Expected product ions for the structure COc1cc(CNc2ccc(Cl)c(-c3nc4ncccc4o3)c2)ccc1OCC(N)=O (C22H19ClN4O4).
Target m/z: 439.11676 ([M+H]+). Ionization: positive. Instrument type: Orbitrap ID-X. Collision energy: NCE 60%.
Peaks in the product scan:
Product m/z	norm. int.
122.03565	3
137.05927	90
218.02394	12
223.07382	3
232.03959	49
245.03483	39
246.04247	6
258.04260	21
259.05052	100
394.09570	4
